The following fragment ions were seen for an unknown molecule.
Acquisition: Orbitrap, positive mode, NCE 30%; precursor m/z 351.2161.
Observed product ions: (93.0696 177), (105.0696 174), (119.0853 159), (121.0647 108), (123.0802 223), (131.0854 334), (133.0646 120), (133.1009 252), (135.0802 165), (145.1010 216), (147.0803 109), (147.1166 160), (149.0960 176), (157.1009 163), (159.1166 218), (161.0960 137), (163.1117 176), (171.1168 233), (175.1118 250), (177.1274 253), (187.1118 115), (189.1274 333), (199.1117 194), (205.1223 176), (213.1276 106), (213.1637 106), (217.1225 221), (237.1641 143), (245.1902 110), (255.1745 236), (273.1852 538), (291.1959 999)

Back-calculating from [M+H]+, 351.2161 - 1.0073 yields a neutral mass of 350.2088 Da.
Entry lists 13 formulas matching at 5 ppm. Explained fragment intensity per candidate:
C20H30O5 -1.4 ppm, 90%
C21H31FOS +2.5 ppm, 71%
C13H27FN6O4 +3.0 ppm, 41%
C11H24F2N10O -4.1 ppm, 58%
Anyone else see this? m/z 291.1959 fits C18H27O3+ from C20H30O5 but nothing from C21H31FOS.
Result: C20H30O5 explains the most MS/MS signal at -1.4 ppm, RDBE 6.
Observed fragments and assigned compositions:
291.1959 C18H27O3+, loss of acetic acid (C2H4O2)
273.1852 C18H25O2+, loss of C2H6O3
255.1745 C18H23O+, loss of C2H8O4
189.1274 C13H17O+, loss of C7H14O4
177.1274 C12H17O+, loss of C8H14O4
175.1118 C12H15O+, loss of C8H16O4
171.1168 C13H15+, loss of C7H16O5
133.1009 C10H13+, loss of C10H18O5
131.0854 C10H11+, loss of C10H20O5
Matched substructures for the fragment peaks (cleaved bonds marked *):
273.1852 *C(=O)CCC(*)CCCCC1=C(CC=CCC)C(=O)CC1
189.1274 *CCCC1=C(CC=CCC)C(=O)CC1
177.1274 *CCC1=C(CC=CCC)C(=O)CC1
175.1118 *CCC1=C(CC=CCC)C(=O)CC1
These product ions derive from CCC=CCC1=C(CCCCC(CCC(=O)O)OC(C)=O)CCC1=O, molecular formula C20H30O5.
